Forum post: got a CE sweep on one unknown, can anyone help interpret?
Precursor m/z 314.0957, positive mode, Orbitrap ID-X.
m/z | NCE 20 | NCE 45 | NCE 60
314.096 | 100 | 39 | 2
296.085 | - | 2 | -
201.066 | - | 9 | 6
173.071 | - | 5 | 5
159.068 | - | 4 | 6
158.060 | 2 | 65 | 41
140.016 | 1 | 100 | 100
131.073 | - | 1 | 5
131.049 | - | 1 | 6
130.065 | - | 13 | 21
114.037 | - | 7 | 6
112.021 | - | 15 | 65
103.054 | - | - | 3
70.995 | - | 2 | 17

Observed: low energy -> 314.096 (C16H16N3O2S+) base peak; high energy -> 140.016 (C6H6NOS+) base peak.
By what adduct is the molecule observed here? [M+H]+
Elemental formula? C16H15N3O2S
Deduced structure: Cc1nc(C)c(C(=O)NCc2ccc(-c3ccco3)nc2)s1
